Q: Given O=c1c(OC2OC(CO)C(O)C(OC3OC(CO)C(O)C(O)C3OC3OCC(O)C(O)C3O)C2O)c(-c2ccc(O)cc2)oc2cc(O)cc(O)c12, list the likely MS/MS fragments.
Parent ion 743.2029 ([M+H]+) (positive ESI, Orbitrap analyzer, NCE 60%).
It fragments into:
BIG PEAKS, >30% | 287.055 [C15H11O6+]
MID-SIZE PEAKS, 5-30% | 69.033 [C4H5O+] 85.028 [C4H5O2+] 97.028 [C5H5O2+] 153.018 [C7H5O4+]
SMALL PEAKS, <5% | 57.033 [C3H5O+] 73.028 [C3H5O2+] 121.028 165.018 [C8H5O4+] 183.029 [C8H7O5+] 213.055 231.065 258.052 [C14H10O5+]
